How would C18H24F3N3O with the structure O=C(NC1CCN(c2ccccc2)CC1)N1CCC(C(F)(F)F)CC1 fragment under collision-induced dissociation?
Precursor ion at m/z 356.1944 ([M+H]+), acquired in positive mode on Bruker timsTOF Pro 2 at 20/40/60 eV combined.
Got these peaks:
m/z	Relative	assignment
77.0396	4
97.0455	11
104.0502	7
106.0658	16
117.0523	9	C6H7F2+
118.0473	8	C5H6F2N+
118.0656	3	C8H8N+
132.0814	12
138.0535	5	C5H7F3N+
154.0846	7	C6H11F3N+
158.0972	8
160.1129	68
180.0637	18	C7H9F3NO+
203.1189	100	C12H15N2O+
263.1375	3	C12H18F3N2O+
356.1953	87	C18H25F3N3O+
